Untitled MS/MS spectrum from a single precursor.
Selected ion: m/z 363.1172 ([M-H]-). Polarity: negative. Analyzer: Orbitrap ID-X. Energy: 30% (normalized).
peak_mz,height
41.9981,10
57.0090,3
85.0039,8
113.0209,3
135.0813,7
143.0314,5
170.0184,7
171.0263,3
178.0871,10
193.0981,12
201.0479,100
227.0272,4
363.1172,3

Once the [M-H]- adduct is accounted for, M = 363.1172 + 1.0073 = 364.1245 Da.
Within 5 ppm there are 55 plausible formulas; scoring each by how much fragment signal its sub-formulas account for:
C15H19F3N2O5 -0.4 ppm, 100%
C13H24N4O4S2 +1.6 ppm, 100%
C18H18F2N2O4 +2.8 ppm, 100%
Explained-intensity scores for C18H18F2N2O4 and C15H19F3N2O5 are indistinguishable; the molecular formula is C18H18F2N2O4 (+2.8 ppm, RDBE 10).
Observed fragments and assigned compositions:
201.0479 C8H7F2N2O2-, loss of C10H10O2
193.0981 C10H13N2O2-, loss of C8H4F2O2
178.0871 C10H12NO2-, loss of C8H5F2NO2
85.0039 C2HN2O2-, loss of C16H16F2O2
41.9981 CNO-, loss of C17H17F2NO3; cyanate
For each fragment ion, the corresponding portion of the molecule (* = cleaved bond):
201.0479 *NNC(=O)C(O)c1cc(F)cc(F)c1
193.0981 *NNC(=O)c1ccc(O)c(C)c1CC
178.0871 *NC(=O)c1ccc(O)c(C)c1CC
85.0039 *C(=O)NNC(*)=O
Chemical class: Phenylacetamides
Final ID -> CCc1c(C(=O)NNC(=O)C(O)c2cc(F)cc(F)c2)ccc(O)c1C | C18H18F2N2O4
